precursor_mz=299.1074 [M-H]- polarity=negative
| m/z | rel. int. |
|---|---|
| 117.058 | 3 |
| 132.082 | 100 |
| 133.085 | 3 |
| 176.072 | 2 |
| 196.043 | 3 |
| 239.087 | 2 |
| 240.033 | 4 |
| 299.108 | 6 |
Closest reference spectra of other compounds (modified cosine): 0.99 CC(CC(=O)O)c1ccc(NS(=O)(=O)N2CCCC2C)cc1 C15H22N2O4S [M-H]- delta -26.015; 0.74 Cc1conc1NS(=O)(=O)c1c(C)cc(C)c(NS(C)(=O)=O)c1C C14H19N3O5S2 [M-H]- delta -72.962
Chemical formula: C13H20N2O4S
Seeing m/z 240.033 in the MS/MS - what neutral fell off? C3H9N
Functional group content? carboxylic acid, aniline nitrogen, sulfonamide, benzene ring
SMILES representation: CCN(C)S(=O)(=O)Nc1ccc(C(C)CC(=O)O)cc1
Instrument: Bruker timsTOF Pro 2
Which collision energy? stepped 20/40/60 eV
Collision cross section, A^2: 171.6
